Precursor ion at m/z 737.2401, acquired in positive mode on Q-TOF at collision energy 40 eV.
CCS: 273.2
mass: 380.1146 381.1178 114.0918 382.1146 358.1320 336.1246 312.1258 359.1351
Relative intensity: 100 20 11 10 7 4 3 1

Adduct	[2M+Na]+
Formula	C16H23NO6S
Fragments	380.1146 C16H23NNaO6S+; 336.1246 C15H23NNaO4S+; 114.0918 C6H12NO+
Groups	carboxylic acid, methoxy, sulfonamide, benzene ring, pyrrolidine
Smiles	COCC1(C(=O)O)CCCN1S(=O)(=O)c1ccc(OC)c(C)c1C
